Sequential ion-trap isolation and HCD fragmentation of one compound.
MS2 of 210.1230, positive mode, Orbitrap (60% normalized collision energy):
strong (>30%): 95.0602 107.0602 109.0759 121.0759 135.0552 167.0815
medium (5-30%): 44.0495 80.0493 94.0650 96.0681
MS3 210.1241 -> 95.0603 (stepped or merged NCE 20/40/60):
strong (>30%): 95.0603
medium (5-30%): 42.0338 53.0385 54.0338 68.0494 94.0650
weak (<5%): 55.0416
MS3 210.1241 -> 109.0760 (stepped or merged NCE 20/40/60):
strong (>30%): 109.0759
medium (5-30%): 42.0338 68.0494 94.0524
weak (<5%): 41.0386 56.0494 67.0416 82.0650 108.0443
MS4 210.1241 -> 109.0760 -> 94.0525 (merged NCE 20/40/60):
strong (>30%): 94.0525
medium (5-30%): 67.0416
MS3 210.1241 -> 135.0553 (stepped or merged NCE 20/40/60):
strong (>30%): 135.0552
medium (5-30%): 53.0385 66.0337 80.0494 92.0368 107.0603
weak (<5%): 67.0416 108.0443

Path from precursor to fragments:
C10H16N3O2+ -(C5H9NO2)-> C5H7N2+
C10H16N3O2+ -(C4H7NO2)-> C6H9N2+ -(CH3)-> C5H6N2+
C10H16N3O2+ -(C3H9NO)-> C7H7N2O+
{"adduct": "[M+H]+", "formula": "C10H15N3O2", "smiles": "COC(=O)C1CNCC1c1cncn1C"}
